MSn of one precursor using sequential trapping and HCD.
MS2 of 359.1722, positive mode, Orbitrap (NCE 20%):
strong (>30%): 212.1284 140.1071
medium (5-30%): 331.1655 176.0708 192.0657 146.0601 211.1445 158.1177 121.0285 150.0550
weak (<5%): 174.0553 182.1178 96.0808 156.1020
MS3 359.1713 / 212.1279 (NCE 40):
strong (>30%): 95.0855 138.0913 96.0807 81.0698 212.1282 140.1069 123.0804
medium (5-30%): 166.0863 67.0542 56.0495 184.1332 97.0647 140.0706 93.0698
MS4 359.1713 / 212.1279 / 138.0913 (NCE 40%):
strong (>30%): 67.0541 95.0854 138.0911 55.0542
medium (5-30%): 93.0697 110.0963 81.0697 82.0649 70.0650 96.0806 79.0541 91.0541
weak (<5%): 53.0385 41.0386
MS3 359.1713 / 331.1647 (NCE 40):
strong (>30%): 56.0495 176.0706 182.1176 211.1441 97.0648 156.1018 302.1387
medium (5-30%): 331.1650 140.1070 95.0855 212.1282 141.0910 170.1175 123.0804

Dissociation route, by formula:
C18H23N4O4+, minus C7H5N3O gives C11H18NO3+, minus C3H6O2 gives C8H12NO+
C18H23N4O4+, minus N2 gives C18H23N2O4+
1. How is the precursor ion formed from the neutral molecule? [M+H]+
2. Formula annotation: C18H22N4O4
3. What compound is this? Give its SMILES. C1CCN(C(=O)CCn2nnc3ccccc3c2=O)CC1CCC(=O)O
